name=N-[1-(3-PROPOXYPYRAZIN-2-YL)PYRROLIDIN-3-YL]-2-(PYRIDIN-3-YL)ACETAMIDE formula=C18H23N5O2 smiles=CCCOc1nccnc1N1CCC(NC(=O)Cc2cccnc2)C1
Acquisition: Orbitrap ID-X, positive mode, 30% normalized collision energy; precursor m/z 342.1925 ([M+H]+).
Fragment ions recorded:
strong (>30%): 120.0443 [C7H6NO+] 164.0818 [C8H10N3O+] 181.1083 [C8H13N4O+] 223.1554 [C11H19N4O+] 300.1456 [C15H18N5O2+] 342.1924 [C18H24N5O2+]
medium (5-30%): 70.0650 [C4H8N+] 124.0504 [C5H6N3O+] 162.0913 [C10H12NO+] 166.0974 [C8H12N3O+] 177.1023 [C10H13N2O+] 189.1022 [C11H13N2O+] 206.1288 [C11H16N3O+]
weak (<5%): 92.0494 [C6H6N+] 182.0925
